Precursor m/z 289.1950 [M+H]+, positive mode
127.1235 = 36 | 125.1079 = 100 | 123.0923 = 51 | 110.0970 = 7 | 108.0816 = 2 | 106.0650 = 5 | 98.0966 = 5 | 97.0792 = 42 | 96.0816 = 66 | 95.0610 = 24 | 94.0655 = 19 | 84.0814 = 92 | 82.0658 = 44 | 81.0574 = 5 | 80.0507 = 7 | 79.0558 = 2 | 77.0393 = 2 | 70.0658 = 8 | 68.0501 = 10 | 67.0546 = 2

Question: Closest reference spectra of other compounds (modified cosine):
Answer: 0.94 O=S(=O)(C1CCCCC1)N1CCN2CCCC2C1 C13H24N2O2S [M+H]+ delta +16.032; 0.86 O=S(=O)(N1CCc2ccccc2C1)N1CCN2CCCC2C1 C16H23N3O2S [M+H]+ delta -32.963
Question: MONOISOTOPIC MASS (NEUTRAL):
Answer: 288.1871
Question: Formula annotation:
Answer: C14H28N2O2S
Question: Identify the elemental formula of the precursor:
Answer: C14H29N2O2S+
Question: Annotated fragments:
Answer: 125.1079 C7H13N2+; 96.0816 C6H10N+; 84.0814 C5H10N+
Question: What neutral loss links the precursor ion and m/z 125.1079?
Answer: C7H16O2S
Question: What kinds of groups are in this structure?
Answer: tertiary amine; sulfonamide; piperazine; pyrrolidine
Question: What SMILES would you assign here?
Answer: CCCC(CCC)S(=O)(=O)N1CCN2CCCC2C1
Question: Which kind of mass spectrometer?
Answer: Bruker timsTOF Pro 2
Question: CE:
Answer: 60 eV
Question: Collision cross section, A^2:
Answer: 169.8
